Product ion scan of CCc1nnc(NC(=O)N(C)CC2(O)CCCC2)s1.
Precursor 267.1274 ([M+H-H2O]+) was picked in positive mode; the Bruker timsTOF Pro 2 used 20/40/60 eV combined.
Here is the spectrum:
69.0085 18
79.0542 12
81.0698 18
112.1124 70
113.0173 21
130.0438 10
156.0230 100
267.1277 48
Ion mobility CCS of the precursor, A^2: 159.2
